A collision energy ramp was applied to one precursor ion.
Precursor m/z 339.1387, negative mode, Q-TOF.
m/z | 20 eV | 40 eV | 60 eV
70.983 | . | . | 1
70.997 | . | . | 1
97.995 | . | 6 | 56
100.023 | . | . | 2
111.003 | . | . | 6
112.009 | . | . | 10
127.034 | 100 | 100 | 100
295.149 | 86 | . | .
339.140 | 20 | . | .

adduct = [M-H]-
fragments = 295.149 C15H23N2O2S-, 127.034 C5H7N2S-
formula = C16H24N2O4S
smiles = Cc1sc(CNC(=O)C(O)C2CCCCCCC2)nc1C(=O)O
